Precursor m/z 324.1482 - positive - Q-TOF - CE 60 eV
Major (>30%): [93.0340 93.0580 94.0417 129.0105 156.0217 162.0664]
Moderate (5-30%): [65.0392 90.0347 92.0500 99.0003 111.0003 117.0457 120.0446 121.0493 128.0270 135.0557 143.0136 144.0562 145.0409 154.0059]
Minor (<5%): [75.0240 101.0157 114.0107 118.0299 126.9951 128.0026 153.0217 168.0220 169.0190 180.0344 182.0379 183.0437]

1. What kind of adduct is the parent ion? [M+H]+
2. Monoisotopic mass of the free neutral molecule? 323.1401
3. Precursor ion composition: C16H23ClN3O2+
4. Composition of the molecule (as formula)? C16H22ClN3O2
5. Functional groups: aniline nitrogen, benzene ring, aryl chloride
6. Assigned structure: CC(C)Oc1c(Cl)cccc1NCc1noc(C(C)(C)C)n1
